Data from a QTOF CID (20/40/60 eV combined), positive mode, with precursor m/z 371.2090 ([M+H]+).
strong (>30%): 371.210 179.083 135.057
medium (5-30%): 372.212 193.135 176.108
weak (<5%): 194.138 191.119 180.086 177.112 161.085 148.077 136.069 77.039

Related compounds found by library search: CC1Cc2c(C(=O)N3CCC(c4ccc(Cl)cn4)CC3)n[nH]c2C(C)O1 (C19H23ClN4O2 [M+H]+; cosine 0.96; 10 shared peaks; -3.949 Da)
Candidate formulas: C10H27FN10O2S (-1.6 ppm), C16H34O7S (-2.2 ppm), C20H26N4O3 (+3.3 ppm), C17H30N4O3S (-5.8 ppm); 54 CHNOPSFCl formulas within 10 ppm
Which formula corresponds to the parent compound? C20H26N4O3
Formula, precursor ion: C20H27N4O3+
Which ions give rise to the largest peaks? 193.135 C11H17N2O+, 191.119 C11H15N2O+, 179.083 C9H11N2O2+, 176.108 C11H14NO+, 135.057 C7H7N2O+
Determine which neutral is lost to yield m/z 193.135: C9H10N2O2
Best-matching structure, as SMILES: COc1ccc(C2CCN(C(=O)c3n[nH]c4c3CC(C)OC4C)CC2)nc1
